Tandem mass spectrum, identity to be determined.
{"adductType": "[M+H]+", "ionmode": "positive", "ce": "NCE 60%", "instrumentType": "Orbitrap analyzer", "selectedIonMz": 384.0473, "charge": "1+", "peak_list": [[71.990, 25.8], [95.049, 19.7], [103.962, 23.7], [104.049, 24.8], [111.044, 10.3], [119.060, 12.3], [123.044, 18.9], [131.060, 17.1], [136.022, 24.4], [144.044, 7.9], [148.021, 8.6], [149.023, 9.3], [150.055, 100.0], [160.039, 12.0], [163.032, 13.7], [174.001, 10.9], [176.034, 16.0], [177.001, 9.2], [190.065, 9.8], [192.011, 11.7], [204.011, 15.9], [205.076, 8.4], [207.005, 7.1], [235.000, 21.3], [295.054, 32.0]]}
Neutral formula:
C18H13N3O3S2
Enter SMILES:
O=C1NC(c2ccc3c(c2)OCO3)Nc2c1sc(=S)n2-c1ccccc1
